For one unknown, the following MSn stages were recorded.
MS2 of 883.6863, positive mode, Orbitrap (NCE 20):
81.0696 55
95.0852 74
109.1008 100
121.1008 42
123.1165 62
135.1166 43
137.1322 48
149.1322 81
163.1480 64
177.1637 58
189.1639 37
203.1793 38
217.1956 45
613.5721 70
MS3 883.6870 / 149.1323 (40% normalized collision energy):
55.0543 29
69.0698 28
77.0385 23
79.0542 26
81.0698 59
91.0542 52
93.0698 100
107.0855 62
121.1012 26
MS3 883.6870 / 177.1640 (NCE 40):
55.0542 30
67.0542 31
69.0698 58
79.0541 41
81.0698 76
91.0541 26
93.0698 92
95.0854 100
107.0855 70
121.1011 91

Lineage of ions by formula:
C51H95O11+, minus C40H78O11 gives C11H17+
C51H95O11+, minus C38H74O11 gives C13H21+
adduct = [M+H]+
formula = C51H94O11
smiles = CC(C)=CCCC(C)(O)CCCC(C)(O)CCCC(C)(O)CCCC(C)(O)CCCC(C)(O)CCCC(C)=CCCC(C)=CCCC(C)=CCOC1OC(CO)C(O)C(O)C1O
